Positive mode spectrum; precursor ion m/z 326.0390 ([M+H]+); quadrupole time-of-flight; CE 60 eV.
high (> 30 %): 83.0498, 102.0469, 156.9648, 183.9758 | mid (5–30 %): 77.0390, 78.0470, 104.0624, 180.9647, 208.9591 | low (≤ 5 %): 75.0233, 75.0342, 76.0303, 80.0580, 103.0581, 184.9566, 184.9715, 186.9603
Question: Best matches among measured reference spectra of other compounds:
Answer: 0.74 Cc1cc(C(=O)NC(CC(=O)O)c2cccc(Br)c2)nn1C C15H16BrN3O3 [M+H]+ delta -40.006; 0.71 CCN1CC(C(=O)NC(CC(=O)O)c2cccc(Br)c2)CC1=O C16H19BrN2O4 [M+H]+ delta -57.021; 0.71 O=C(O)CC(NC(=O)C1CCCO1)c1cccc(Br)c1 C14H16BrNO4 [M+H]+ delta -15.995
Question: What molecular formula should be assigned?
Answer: C14H16BrNO3
Question: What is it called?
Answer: 3-(3-bromophenyl)-3-[(2-methylcyclopropyl)formamido]propanoic acid
Question: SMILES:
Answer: c1ccc(Br)cc1C(CC(=O)O)NC(=O)C1CC1C
